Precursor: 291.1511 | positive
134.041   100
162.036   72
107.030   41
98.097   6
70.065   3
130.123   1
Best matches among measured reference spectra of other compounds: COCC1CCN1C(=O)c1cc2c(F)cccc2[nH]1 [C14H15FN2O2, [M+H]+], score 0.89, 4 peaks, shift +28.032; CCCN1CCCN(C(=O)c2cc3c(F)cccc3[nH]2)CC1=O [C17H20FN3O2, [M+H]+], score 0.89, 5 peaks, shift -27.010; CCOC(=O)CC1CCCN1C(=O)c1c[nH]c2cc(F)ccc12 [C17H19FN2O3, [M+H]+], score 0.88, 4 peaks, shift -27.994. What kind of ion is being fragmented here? [M+H]+. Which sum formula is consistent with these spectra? C16H19FN2O2. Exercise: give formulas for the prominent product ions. 162.036 C9H5FNO+, 134.041 C8H5FN+, 98.097 C6H12N+. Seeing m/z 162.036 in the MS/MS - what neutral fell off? C7H15NO. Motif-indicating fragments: 70.065 = pyrrolinium (proline/pyrrolidine immonium). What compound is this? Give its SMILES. COCC1(C)CCN(C(=O)c2c[nH]c3cccc(F)c23)C1. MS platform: Bruker timsTOF Pro 2. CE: 60 eV. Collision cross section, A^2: 163.9.
